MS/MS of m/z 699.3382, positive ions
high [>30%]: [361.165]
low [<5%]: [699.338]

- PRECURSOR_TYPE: [2M+Na]+
- Exact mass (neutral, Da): 338.1743
- What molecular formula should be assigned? C19H22N4O2
- Instrument: Bruker timsTOF Pro 2
- CE: 20/40/60 eV combined
- CCS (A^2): 256.9
